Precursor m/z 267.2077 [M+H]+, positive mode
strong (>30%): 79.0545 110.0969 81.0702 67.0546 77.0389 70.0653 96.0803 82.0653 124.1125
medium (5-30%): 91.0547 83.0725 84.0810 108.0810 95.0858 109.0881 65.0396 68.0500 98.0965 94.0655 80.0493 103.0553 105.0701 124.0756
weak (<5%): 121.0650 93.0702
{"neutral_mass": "266.1994", "formula": "C15H26N2O2", "smiles": "O=C(NCCC1(O)CCC1)N1CCCC(C2CC2)C1", "instrument": "Bruker timsTOF Pro 2", "collision_energy": "60 eV", "ccs": "167.0"}
